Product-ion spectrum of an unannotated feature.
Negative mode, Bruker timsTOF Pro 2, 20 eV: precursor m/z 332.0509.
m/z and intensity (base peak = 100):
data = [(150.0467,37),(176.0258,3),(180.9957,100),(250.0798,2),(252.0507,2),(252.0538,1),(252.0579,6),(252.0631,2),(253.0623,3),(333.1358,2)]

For [M-H]- the neutral molecule weighs 332.0509 + 1.0073 = 333.0582.
Formula: C15H12FN3O3S, -0.5 ppm, RDBE 11 (one of 86 candidates at 10 ppm).
Going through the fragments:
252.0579 C14H7FN3O-, loss of CH4O2S
180.9957 C8H5O3S-, loss of C7H6FN3
150.0467 C7H5FN3-, loss of C8H6O3S
The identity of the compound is CS(=O)(=O)c1ccccc1C(=O)Nc1nc2ccc(F)cc2[nH]1, formula C15H12FN3O3S.
